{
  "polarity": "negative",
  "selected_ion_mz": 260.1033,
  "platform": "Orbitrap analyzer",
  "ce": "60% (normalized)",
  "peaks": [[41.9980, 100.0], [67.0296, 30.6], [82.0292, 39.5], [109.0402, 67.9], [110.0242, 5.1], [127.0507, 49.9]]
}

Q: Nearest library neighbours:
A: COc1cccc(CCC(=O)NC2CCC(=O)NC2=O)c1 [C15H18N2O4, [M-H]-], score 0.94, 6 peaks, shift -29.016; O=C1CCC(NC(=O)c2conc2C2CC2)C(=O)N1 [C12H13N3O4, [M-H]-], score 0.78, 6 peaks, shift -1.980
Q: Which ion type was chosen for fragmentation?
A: [M-H]-
Q: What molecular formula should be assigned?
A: C13H15N3O3
Q: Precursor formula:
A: C13H14N3O3-
Q: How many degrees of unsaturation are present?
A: 8
Q: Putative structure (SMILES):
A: c1ncccc1CCC(=O)NC1CCC(=O)NC1=O
